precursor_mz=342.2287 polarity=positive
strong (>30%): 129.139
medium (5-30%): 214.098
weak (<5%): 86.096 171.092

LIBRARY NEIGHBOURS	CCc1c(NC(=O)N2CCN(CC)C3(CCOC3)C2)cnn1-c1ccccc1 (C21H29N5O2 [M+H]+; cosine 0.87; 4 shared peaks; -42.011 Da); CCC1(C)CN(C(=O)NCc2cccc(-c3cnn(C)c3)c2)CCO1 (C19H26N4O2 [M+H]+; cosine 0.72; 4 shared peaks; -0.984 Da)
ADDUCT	[M+H]+
FORMULA	C19H27N5O
FRAGMENTS	214.098 C12H12N3O+; 171.092 C11H11N2+; 129.139 C7H17N2+
SMILES	CC1(C)CN(C(=O)NCc2ccccc2Cn2cccn2)CCCN1
INSTRUMENT	Orbitrap ID-X
COLLISION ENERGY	20% (normalized)
